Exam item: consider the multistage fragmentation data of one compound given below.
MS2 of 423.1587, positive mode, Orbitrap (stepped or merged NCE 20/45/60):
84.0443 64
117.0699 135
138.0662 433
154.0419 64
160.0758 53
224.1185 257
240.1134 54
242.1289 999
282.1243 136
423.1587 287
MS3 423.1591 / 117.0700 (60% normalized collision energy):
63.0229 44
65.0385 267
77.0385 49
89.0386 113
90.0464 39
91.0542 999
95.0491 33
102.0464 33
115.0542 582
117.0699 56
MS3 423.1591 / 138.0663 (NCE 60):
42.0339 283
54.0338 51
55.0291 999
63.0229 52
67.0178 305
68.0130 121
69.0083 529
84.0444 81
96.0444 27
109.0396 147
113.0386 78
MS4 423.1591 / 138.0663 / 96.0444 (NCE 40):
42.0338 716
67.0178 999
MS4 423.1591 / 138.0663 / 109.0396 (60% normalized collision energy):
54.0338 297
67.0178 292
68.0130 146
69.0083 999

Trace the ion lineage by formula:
C23H24ClN4O2+, minus C14H15ClN4O2 gives C9H9+
C23H24ClN4O2+, minus C17H16ClNO gives C6H8N3O+, minus CH2N2 gives C5H6NO+
C23H24ClN4O2+, minus C17H16ClNO gives C6H8N3O+, minus CH3N gives C5H5N2O+
Ionization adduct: [M+H]+. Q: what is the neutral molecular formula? C23H23ClN4O2. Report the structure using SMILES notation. Cc1ccc(NC(=O)COc2cc(C)nc(N3CCc4ccccc4C3)n2)c(Cl)c1.
